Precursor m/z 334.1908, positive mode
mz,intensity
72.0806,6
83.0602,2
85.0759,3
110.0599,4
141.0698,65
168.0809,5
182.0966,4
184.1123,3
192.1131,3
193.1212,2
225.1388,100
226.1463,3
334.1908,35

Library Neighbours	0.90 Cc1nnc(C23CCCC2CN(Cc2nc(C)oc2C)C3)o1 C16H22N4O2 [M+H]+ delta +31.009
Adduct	[M+H]+
Candidate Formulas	C11H21F2N9O (-0.6 ppm), C21H23N3O (-1.8 ppm), C13H25ClFN7 (-2.6 ppm); 11 CHNOPSFCl formulas within 5 ppm
Formula	C21H23N3O
Fragments	225.1388 C15H17N2+, 141.0698 C11H9+, 72.0806 C4H10N+
Smiles	CC(=NN1CCN(Cc2cccc3ccccc23)CC1)c1ccco1
Name	N-[(E)-1-(2-furyl)ethylidene]-4-(1-naphthylmethyl)-1-piperazinamine
Instrument	Orbitrap ID-X
Collision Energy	NCE 20
